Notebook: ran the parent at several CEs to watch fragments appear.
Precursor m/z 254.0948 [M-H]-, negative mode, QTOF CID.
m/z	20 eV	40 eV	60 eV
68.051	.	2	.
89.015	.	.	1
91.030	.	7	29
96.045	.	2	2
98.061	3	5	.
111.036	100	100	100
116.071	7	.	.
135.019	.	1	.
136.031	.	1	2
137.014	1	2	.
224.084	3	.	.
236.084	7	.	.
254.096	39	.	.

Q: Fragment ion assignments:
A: 111.036 C5H4FN2-; 91.030 C5H3N2-
Q: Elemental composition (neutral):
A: C11H14FN3O3
Q: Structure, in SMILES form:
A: O=C(Nc1ccncc1F)N1CCOCC1CO
